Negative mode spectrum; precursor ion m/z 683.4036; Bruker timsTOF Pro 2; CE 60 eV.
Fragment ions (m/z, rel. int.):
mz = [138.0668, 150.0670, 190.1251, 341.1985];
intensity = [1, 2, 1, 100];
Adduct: [2M-H]-
Formula: C19H26N4O2
Fragments: 341.1985 C19H25N4O2-
Smiles: CCC(C)(C)c1ccc(C(=O)N2CCC(c3nc(=O)[nH][nH]3)CC2)cc1
